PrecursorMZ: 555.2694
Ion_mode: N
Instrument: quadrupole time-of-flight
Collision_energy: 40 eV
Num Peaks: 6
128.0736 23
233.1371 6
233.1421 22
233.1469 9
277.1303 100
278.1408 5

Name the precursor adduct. [2M-H]-
Give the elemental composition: C13H18N4O3
Canonical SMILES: O=C(O)C1CCCN(C(=O)Cn2cc(C3CC3)nn2)C1
